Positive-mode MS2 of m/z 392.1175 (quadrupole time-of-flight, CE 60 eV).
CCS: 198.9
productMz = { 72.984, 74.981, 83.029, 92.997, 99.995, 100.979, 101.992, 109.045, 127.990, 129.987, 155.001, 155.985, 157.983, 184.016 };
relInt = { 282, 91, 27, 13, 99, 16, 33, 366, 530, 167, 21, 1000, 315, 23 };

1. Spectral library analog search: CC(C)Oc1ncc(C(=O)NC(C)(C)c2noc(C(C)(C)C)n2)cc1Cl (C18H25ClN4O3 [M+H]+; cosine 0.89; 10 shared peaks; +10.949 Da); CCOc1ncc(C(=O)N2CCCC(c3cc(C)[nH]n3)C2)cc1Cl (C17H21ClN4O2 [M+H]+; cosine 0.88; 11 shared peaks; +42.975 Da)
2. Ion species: [M+H]+
3. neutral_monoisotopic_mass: 391.1099
4. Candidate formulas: C19H19ClFN3O3 (+0.8 ppm), C11H18ClN9O5 (-4.4 ppm), C13H21ClF3N3O5 (-5.0 ppm), C14H28Cl2NO5P (+5.1 ppm); 140 CHNOPSFCl formulas within 10 ppm
5. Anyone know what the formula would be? C19H19ClFN3O3
6. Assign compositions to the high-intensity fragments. 127.990 C5H3ClNO+, 109.045 C7H6F+, 99.995 C4H3ClN+
7. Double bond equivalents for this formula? 11
8. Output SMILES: CCOc1ncc(C(=O)NC2CCN(Cc3ccc(F)cc3)C2=O)cc1Cl
